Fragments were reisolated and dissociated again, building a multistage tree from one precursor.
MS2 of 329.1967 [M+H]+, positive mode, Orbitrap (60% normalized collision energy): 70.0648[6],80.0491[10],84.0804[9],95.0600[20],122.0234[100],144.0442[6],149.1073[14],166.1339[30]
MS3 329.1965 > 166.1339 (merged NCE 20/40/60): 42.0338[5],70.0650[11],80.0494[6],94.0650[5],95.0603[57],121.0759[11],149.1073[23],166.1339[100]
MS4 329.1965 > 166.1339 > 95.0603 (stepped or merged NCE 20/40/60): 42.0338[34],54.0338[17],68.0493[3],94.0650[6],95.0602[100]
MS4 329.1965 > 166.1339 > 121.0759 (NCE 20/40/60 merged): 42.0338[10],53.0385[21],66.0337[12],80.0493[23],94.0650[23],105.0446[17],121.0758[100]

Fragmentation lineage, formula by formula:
C18H25N4O2+ -(C9H9NO2)-> C9H16N3+ -(C4H9N)-> C5H7N2+
C18H25N4O2+ -(C9H9NO2)-> C9H16N3+ -(C2H7N)-> C7H9N2+
- Candidate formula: C18H24N4O2
- SMILES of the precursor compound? CC(C)Oc1ccc(C(=O)N2CCCC(c3cnn(C)c3)C2)cn1
